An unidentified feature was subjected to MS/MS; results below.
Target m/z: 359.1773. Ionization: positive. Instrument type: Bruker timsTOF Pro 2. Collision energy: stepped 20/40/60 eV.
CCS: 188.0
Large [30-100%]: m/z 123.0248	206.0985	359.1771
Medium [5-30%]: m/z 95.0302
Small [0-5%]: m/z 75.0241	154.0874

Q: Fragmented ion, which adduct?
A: [M+H]+
Q: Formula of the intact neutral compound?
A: C20H23FN2O3
Q: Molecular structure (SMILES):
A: COc1cc(NC2CCCN(C(=O)c3ccc(F)cc3)C2)cc(OC)c1
